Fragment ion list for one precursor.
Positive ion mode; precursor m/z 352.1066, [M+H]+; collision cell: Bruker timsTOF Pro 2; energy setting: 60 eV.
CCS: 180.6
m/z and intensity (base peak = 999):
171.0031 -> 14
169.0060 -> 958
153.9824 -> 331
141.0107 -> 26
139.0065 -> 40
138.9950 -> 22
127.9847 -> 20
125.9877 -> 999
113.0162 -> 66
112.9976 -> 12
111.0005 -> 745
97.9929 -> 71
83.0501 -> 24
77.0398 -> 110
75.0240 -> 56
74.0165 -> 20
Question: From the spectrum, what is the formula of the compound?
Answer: C16H18ClN3O4
Question: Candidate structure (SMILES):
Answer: COc1ccc(Cl)cc1C(=O)NCC1CCOC1c1nc(C)no1
